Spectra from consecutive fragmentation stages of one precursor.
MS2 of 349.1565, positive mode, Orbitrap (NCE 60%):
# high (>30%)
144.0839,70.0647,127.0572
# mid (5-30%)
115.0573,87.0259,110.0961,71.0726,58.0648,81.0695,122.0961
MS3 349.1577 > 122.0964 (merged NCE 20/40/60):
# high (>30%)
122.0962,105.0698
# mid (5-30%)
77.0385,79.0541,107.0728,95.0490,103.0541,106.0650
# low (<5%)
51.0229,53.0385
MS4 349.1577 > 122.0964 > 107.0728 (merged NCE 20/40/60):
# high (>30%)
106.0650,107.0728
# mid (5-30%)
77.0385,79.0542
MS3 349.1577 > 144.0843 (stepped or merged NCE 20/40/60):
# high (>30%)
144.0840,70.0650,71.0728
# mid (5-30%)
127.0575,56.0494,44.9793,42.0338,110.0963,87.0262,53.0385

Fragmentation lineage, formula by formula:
C18H25N2O3S+ -(C10H13NO3S)-> C8H12N+ -(CH3)-> C7H9N+
C18H25N2O3S+ -(C11H11NO3)-> C7H14NS+
Question: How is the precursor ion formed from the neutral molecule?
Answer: [M+H]+
Question: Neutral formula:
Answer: C18H24N2O3S
Question: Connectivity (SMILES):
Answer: CCC1SC(CC)C(=O)N(CC(=O)Nc2cccc(C)c2C)C1=O
